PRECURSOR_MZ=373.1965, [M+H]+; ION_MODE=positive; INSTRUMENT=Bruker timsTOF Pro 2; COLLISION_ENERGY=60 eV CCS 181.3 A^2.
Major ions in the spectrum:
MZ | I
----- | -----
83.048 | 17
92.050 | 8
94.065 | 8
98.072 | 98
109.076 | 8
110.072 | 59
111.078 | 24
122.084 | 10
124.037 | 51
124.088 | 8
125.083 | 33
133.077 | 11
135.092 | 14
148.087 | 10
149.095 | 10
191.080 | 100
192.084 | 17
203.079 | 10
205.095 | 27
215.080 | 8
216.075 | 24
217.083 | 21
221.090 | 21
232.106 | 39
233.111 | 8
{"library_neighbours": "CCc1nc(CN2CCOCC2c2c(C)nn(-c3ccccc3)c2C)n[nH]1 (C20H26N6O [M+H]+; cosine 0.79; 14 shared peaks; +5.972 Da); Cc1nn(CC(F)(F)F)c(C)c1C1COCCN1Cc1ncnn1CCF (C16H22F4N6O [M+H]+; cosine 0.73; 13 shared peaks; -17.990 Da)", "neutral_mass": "372.1885", "formula": "C16H23F3N6O", "rdbe": "7", "smiles": "CCc1nc(CN2CCOCC2c2c(C)nn(CC(F)(F)F)c2C)n[nH]1"}
